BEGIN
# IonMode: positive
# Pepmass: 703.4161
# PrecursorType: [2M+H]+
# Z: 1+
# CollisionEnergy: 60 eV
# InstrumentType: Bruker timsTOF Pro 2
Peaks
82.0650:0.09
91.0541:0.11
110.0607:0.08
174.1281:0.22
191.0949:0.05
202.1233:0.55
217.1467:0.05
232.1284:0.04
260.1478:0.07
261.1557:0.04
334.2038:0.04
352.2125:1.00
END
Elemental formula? C20H25N5O. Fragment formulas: 352.2125 C20H26N5O+; 202.1233 C13H16NO+; 174.1281 C12H16N+; 91.0541 C7H7+; 82.0650 C5H8N+. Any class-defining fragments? 91.0541 = benzyl/tropylium. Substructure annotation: amide, tertiary amine, nitrile, benzene ring, piperidine, pyrazole. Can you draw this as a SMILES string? CC(C)n1cc(C#N)c(NC(=O)C2CCCN(Cc3ccccc3)C2)n1.
